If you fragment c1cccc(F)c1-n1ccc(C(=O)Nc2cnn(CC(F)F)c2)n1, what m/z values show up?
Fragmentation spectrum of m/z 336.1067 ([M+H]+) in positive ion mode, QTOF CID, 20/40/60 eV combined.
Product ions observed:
s [30-100%]:
189.0466	336.1072
m [5-30%]:
134.0404	160.0435
w [0-5%]:
141.0453	107.0297	318.0967	114.0342	95.0298
CCS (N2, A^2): 182.2
